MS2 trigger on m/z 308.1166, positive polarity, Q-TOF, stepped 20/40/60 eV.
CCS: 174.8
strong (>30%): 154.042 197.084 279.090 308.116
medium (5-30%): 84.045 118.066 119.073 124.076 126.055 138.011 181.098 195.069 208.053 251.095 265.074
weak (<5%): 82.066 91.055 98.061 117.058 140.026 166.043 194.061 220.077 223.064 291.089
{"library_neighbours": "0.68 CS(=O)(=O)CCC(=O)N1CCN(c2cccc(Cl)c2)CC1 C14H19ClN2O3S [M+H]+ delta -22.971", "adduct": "[M+H]+", "formula": "C15H18ClN3O2", "fragments": "279.090 C14H16ClN2O2+, 197.084 C10H14ClN2+, 154.042 C8H9ClN+", "smiles": "O=C1CC(C(=O)N2CCN(c3ccccc3Cl)CC2)CN1"}
